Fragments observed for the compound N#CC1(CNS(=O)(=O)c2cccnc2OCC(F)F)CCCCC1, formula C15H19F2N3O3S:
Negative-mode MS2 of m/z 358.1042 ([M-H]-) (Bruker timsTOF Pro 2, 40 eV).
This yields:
106.067, 100.0
108.083, 92.2
222.003, 24.7
358.106, 15.8
141.997, 11.8
338.099, 9.8
109.017, 9.7
294.092, 9.0
231.024, 5.1
138.036, 3.9
